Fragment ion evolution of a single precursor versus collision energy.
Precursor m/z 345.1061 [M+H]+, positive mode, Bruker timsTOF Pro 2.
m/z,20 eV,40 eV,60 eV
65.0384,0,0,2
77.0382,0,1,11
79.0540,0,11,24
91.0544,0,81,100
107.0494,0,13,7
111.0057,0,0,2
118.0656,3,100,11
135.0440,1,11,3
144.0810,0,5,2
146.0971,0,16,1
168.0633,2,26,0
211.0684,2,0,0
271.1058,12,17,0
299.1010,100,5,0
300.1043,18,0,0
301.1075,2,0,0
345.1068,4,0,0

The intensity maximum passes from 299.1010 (C14H14F3N2O2+) at low energy to 91.0544 (C7H7+) at high energy.
Fragmentation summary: 299.1010 C14H14F3N2O2+; 271.1058 C13H14F3N2O+; 168.0633 C6H9F3NO+; 135.0440 C8H7O2+; 118.0656 C8H8N+; 107.0494 C7H7O+; 91.0544 C7H7+; 79.0540 C6H7+. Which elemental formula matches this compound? C15H15F3N2O4. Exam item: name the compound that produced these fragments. 2-[2-oxo-3-(3,3,3-trifluoropropanamido)pyrrolidin-1-yl]-2-phenylacetic acid. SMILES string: O=C(CC(F)(F)F)NC1CCN(C(C(=O)O)c2ccccc2)C1=O.
